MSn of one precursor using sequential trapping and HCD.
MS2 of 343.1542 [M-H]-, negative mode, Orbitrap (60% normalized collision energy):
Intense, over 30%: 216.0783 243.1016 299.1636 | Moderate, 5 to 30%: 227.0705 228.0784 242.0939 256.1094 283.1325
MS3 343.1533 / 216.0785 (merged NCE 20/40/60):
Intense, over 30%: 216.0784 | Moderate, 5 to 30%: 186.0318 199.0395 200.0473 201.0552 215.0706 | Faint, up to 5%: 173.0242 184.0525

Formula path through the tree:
C20H23O5-, minus C7H11O2 gives C13H12O3-
What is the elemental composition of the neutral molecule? C20H24O5. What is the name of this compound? Galdosol. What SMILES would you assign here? CC(C)c1cc2c(c(O)c1O)C13CCCC(C)(C)C1C(OC3=O)C2=O. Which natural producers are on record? Salvia canariensis, Salvia officinalis, Salvia mellifera and 1 more.
